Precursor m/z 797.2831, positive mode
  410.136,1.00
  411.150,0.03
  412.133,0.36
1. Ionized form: [2M+Na]+
2. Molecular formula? C19H22ClN5O2
3. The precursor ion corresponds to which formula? C38H44Cl2N10NaO4+
4. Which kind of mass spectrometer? Bruker timsTOF Pro 2
5. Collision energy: stepped 20/40/60 eV
6. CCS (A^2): 274.6
